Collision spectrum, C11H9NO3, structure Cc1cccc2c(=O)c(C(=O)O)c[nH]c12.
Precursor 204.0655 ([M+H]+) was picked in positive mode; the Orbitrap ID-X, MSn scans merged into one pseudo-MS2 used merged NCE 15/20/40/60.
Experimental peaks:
51.0229:23 77.0385:31 95.0491:23 103.0543:56 130.0651:100 142.0651:30 158.0600:46 204.0656:44
